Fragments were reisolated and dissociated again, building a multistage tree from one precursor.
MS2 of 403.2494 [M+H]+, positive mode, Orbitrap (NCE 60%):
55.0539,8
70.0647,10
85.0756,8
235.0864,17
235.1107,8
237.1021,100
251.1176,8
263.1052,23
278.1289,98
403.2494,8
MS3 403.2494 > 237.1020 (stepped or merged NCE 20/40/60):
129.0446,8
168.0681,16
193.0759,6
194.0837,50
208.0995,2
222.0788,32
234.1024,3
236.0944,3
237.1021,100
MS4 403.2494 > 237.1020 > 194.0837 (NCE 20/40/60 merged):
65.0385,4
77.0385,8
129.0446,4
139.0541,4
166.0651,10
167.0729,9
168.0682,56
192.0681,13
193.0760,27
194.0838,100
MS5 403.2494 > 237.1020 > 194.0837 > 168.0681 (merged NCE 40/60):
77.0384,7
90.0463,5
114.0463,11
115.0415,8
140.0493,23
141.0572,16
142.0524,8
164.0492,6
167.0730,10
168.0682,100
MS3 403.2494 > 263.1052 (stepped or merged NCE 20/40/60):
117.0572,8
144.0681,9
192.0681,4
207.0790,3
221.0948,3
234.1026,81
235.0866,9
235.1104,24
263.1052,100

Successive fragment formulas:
C25H31N4O+ -(C10H18N2)-> C15H13N2O+ -(C2H3O)-> C13H10N2+ -(C2H2)-> C11H8N2+
C25H31N4O+ -(C9H18N)-> C16H13N3O+
FORMULA	C25H30N4O
SMILES	COc1ccc(-c2nc(N3CCN(C4CCCCC4)CC3)c3ccccc3n2)cc1
